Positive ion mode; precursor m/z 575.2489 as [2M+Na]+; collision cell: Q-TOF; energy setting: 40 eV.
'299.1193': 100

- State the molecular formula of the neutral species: C15H20N2OS
